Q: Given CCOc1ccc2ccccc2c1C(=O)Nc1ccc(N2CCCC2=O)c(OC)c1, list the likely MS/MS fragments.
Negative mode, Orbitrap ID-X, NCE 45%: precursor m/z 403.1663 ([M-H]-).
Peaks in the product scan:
mz = 143.049 | relInt = 100
mz = 205.097 | relInt = 27
mz = 375.133 | relInt = 21
